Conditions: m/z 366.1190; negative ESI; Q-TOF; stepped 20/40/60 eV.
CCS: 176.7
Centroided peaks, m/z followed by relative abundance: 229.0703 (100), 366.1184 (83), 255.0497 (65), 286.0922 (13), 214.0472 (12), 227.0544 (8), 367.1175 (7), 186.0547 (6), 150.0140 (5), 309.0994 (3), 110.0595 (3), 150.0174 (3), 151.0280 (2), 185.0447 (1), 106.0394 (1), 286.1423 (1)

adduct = [M-H]-
formula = C16H16F3N5O2
smiles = Cc1nc2nc(C(F)(F)F)nn2c(C)c1CC(=O)N(C)Cc1ccco1
